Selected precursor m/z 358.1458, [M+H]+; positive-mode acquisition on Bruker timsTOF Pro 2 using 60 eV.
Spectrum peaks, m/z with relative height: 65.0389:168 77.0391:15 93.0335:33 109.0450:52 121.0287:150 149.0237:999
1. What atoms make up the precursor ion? C20H21FNO4+
2. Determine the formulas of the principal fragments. 149.0237 C8H5O3+, 121.0287 C7H5O2+, 109.0450 C7H6F+, 93.0335 C6H5O+, 65.0389 C5H5+
3. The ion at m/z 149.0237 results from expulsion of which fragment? C12H16FNO
4. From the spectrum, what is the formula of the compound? C20H20FNO4
5. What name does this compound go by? [1-(1,3-dioxaindane-4-carbonyl)-3-[(4-fluorophenyl)methyl]pyrrolidin-3-yl]methanol
6. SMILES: O=C(c1cccc2c1OCO2)N1CCC(CO)(Cc2ccc(F)cc2)C1
